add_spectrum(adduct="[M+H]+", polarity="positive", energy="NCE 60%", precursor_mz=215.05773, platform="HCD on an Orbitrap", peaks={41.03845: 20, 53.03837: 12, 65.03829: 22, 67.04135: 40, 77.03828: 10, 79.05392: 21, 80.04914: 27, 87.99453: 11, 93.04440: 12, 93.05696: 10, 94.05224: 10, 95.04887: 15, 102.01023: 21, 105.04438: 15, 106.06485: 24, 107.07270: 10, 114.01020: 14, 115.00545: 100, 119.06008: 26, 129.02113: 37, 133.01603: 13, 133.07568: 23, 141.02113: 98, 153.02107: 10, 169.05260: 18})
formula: C9H11ClN2O2
smiles: CC(C(=O)O)n1cc(Cl)c(C2CC2)n1
